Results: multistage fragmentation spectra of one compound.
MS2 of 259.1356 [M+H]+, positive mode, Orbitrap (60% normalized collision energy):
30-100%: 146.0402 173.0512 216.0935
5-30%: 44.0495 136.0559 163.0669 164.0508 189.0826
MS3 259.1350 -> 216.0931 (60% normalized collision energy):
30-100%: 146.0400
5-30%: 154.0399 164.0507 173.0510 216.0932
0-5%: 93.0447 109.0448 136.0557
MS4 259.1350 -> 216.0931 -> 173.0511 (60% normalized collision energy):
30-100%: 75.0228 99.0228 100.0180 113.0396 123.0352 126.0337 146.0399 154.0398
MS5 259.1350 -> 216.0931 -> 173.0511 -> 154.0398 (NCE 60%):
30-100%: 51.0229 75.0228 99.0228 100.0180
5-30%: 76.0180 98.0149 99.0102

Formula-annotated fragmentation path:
C14H16FN4+ -(C2H5N)-> C12H11FN3+ -(C2H5N)-> C10H6FN2+
1. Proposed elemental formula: C14H15FN4
2. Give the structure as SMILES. C1CN(c2cncc(-c3ccc(F)cc3)n2)CCN1
